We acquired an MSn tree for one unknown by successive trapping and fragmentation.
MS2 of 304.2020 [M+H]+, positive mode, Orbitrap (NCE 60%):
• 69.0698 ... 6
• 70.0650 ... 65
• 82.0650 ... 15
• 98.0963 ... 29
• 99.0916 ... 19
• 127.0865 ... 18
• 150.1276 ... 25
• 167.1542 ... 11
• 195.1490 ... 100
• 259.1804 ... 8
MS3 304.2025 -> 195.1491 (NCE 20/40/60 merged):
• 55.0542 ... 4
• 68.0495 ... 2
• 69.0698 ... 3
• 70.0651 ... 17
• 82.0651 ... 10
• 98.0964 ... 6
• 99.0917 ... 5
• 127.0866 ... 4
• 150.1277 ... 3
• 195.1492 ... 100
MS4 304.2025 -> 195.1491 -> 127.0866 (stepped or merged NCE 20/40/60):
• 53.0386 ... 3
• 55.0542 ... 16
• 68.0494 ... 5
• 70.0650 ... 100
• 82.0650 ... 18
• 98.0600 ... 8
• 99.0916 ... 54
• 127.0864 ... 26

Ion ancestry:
C17H26N3O2+ -(C6H7NO)-> C11H19N2O+ -(C5H8)-> C6H11N2O+
{"formula": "C17H25N3O2", "smiles": "Cc1cnccc1OCC1CCN(C2CCCNC2=O)CC1", "name": "4-{[(3-methylpyridin-4-yl)oxy]methyl}-[1,3'-bipiperidine]-2'-one"}
